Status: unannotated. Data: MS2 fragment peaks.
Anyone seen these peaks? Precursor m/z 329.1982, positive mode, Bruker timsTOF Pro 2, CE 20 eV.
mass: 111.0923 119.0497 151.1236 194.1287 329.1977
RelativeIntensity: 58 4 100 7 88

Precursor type [M+H]+; M(neutral) = 329.1982 - 1.0073 = 328.1909 Da.
Formula: C18H24N4O2, +3.0 ppm, RDBE 9 (one of 28 candidates at 10 ppm).
Taking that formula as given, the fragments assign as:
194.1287 C10H16N3O+, loss of C8H9NO
151.1236 C9H15N2+, loss of C9H10N2O2
119.0497 C8H7O+, loss of C10H18N4O
111.0923 C6H11N2+, loss of C12H14N2O2
Portions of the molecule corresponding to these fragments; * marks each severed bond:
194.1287 *C(=O)NC(CC)c1c(C)nn(C)c1C
151.1236 *C(CC)c1c(C)nn(C)c1C
119.0497 *C1COc2ccccc21
111.0923 *c1c(C)nn(C)c1C
What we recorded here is 3-(2,3-dihydro-1-benzofuran-3-yl)-1-[1-(1,3,5-trimethyl-1H-pyrazol-4-yl)propyl]urea, with formula C18H24N4O2 and SMILES CCC(NC(=O)NC1COc2ccccc21)c1c(C)nn(C)c1C.
